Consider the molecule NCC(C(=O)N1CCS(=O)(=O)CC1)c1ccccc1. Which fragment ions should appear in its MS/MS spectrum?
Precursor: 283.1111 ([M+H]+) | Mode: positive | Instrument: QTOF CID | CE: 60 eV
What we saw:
136.044: 32.7% (C4H10NO2S+); 116.050: 24.5% (C8H6N+); 107.016: 4.3% (C3H7O2S+); 103.055: 19.7% (C8H7+); 93.070: 2.2% (C7H9+); 91.055: 100.0% (C7H7+); 89.040: 2.0% (C7H5+); 78.985: 12.1% (CH3O2S+); 77.039: 13.0% (C6H5+); 70.030: 8.4% (C3H4NO+)
